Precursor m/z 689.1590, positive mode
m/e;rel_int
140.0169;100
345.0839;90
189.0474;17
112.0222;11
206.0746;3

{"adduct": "[2M+H]+", "formula": "C16H16N4OS2", "precursor_ion": "C32H33N8O2S4+", "smiles": "C(C)(NC(=O)CCc1cscn1)c1nc(-c2ccncc2)cs1", "name": "N-{1-[4-(pyridin-4-yl)-1,3-thiazol-2-yl]ethyl}-3-(1,3-thiazol-4-yl)propanamide", "instrument": "Bruker timsTOF Pro 2", "collision_energy": "stepped 20/40/60 eV", "ccs": "262.1"}
